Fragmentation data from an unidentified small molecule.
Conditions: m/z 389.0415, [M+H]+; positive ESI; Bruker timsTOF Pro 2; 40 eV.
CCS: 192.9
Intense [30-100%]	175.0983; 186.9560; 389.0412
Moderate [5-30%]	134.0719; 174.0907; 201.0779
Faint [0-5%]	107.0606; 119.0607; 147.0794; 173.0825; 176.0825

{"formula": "C17H14BrFN4O", "groups": "amide, benzene ring, aryl fluoride, aryl bromide", "smiles": "Cc1nc(-c2cccc(NC(=O)Cc3ccc(Br)c(F)c3)c2)n[nH]1"}
